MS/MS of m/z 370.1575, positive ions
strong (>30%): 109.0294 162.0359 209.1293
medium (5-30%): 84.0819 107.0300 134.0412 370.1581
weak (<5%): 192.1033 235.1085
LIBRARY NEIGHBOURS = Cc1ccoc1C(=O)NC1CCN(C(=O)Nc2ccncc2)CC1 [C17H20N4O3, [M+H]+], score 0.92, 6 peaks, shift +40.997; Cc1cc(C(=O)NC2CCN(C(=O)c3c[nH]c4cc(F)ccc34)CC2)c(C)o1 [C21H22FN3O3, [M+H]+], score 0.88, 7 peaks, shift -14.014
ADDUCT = [M+H]+
FORMULA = C20H20FN3O3
DIAGNOSTIC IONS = 84.0819 = tetrahydropyridinium (piperidine type)
RDBE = 12
NAME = N-[1-(6-fluoro-1H-indole-3-carbonyl)piperidin-4-yl]-2-methylfuran-3-carboxamide
SMILES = Cc1occc1C(=O)NC1CCN(C(=O)c2c[nH]c3cc(F)ccc23)CC1
INSTRUMENT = Bruker timsTOF Pro 2
COLLISION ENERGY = 20/40/60 eV combined
